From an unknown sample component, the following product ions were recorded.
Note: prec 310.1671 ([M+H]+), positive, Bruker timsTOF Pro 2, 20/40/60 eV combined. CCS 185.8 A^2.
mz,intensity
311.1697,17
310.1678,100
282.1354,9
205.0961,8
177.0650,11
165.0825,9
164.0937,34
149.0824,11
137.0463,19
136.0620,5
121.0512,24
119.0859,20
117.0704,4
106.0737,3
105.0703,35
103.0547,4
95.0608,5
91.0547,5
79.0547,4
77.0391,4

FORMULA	C17H19N5O
SMILES	CCNc1cnc(-c2noc(CCc3ccccc3C)n2)cn1
NAME	N-ethyl-5-{5-[2-(2-methylphenyl)ethyl]-1,2,4-oxadiazol-3-yl}pyrazin-2-amine
